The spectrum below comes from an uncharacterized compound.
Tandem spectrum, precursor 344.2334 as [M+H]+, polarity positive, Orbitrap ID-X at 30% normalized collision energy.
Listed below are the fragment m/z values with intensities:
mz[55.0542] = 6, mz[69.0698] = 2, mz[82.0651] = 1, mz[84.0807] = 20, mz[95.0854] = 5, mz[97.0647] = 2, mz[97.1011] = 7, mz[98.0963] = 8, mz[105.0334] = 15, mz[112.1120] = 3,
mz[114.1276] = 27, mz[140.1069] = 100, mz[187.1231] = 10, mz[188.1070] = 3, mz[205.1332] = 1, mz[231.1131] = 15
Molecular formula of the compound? C20H29N3O2. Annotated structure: CC(C)C1CCCN1C(=O)NC1CCN(C(=O)c2ccccc2)CC1. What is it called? N-(1-benzoylpiperidin-4-yl)-2-(propan-2-yl)pyrrolidine-1-carboxamide.
